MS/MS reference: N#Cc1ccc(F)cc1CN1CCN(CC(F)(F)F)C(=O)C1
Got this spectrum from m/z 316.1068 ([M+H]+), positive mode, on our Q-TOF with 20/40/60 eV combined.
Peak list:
No.	m/z	abundance
1	138.053	100
2	288.112	81
3	110.022	59
4	134.041	45
5	316.107	29
6	175.067	26
7	126.053	23
8	177.083	21
Ion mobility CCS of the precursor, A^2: 165.3
